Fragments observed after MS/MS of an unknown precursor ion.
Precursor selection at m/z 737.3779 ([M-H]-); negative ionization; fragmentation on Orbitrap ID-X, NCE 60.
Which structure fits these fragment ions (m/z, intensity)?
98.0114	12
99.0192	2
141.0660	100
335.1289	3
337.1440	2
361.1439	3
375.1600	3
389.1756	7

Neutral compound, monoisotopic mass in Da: 738.3853
Formula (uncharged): C40H50N8O6
Q: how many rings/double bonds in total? 20
Predicted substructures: amide; methoxy; carbamate; benzene ring; pyrrolidine; imidazole
Give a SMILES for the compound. COC(=O)NC(C(=O)N1CCCC1c1ncc(-c2ccc(-c3ccc(-c4cnc(C5CCCN5C(=O)C(NC(=O)OC)C(C)C)[nH]4)cc3)cc2)[nH]1)C(C)C
What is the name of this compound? Daclatasvir
